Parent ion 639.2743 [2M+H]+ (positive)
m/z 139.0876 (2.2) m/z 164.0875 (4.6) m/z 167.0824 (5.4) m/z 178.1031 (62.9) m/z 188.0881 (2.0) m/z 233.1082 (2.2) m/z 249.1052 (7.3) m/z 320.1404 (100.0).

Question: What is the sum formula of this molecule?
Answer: C16H18FN3O3
Question: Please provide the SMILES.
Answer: Cc1cc(F)ccc1N1CCCC(N2C(=O)CN(C)C2=O)C1=O
Question: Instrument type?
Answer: Bruker timsTOF Pro 2
Question: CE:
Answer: 60 eV
Question: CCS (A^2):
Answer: 229.1
